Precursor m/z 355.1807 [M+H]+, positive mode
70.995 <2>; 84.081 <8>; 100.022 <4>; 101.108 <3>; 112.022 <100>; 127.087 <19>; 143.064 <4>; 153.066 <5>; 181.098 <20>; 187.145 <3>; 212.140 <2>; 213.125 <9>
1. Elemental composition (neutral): C16H26N4O3S
2. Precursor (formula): C16H27N4O3S+
3. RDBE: 6
4. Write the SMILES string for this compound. COCCC(=O)N1CCC(NC(=O)N(C)Cc2cnc(C)s2)CC1
5. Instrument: Bruker timsTOF Pro 2
6. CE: 40 eV
7. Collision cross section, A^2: 173.2
